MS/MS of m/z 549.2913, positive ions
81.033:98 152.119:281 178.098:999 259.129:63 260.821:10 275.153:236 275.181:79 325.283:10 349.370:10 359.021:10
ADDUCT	[2M+H]+
FORMULA	C14H18N4O2
PRECURSOR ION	C28H37N8O4+
GROUPS	urea, furan, imidazole
SMILES	O=C(NCc1ccoc1)NCC1CCn2ccnc2C1
INSTRUMENT	Bruker timsTOF Pro 2
COLLISION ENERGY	60 eV
CCS	222.1
